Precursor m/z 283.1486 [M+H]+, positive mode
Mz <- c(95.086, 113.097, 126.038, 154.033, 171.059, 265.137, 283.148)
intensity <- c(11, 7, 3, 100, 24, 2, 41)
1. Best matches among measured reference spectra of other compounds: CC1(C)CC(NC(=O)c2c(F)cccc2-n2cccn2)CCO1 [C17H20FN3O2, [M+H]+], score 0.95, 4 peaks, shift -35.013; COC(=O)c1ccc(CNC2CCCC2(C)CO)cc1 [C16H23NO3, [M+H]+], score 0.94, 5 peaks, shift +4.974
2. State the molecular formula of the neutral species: C14H22N2O2S
3. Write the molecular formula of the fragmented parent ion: C14H23N2O2S+
4. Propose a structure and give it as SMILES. C(CC(=O)NC1CCOC(C)(C)C1)Cc1nccs1
5. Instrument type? Bruker timsTOF Pro 2
6. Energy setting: 20 eV
